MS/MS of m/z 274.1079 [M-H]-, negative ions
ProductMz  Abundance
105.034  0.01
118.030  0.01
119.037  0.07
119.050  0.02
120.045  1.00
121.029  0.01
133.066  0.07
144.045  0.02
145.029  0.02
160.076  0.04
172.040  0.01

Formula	C15H17NO4
Fragments	160.076 C10H10NO-, 133.066 C9H9O-, 120.045 C7H6NO-, 119.037 C7H5NO-
Class	Benzene and substituted derivatives / Benzoyl derivatives
Smiles	CC(O)C=CC1OC(=O)CC1Nc1ccc(C=O)cc1
Name	Obscurolide A2
Instrument	Orbitrap ID-X
Collision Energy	NCE 60%
